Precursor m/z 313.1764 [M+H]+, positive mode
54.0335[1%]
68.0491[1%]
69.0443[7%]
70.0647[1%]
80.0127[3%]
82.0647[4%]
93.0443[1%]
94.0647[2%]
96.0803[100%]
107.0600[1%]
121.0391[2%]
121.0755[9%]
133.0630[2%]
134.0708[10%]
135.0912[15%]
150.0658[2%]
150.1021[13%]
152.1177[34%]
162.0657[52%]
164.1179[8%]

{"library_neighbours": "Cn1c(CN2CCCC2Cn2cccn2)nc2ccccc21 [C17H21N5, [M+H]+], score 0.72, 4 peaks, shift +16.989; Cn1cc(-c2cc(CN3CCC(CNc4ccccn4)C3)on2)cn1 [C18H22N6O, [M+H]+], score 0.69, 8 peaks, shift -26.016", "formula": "C16H20N6O", "fragments": "164.1179 C9H14N3+, 162.0657 C8H8N3O+, 152.1177 C8H14N3+, 150.1021 C8H12N3+, 135.0912 C8H11N2+, 134.0708 C7H8N3+, 121.0755 C7H9N2+, 96.0803 C6H10N+", "smiles": "COc1ccc2[nH]c(CN3CCC(c4ncc[nH]4)CC3)nc2n1", "instrument": "Orbitrap ID-X", "collision_energy": "60% (normalized)"}
